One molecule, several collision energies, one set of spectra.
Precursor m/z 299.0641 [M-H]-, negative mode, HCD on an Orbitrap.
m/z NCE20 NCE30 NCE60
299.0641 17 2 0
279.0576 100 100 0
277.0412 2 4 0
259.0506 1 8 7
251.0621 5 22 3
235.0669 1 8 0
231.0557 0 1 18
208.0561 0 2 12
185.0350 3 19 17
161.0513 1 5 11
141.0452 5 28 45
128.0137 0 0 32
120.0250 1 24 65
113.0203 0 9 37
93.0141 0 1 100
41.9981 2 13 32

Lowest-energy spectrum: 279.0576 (C16H8FN2O2-) on top. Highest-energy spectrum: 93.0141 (C6H2F-) on top.
Formula	C16H10F2N2O2
Smiles	n1c(-c2ccccc2)coc1NC(=O)c1ccc(F)cc1F
